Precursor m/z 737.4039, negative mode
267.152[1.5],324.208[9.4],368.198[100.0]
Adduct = [2M-H]-
Neutral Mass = 369.2052
Formula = C21H27N3O3
Fragments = 368.198 C21H26N3O3-; 324.208 C20H26N3O-
Smiles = CCCN(C(=O)c1ccc(-n2nc(C)c(CCC(=O)O)c2C)cc1)C1CC1
Instrument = Bruker timsTOF Pro 2
Collision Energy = stepped 20/40/60 eV
Ccs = 267.4
